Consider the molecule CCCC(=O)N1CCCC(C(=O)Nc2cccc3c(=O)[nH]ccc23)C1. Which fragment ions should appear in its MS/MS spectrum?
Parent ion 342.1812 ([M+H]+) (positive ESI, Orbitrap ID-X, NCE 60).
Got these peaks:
high [above 30% of base peak]: 84.080 112.075
mid [5-30%]: 56.049 69.070 161.071
low [below 5%]: 41.038 43.054 71.049 254.129
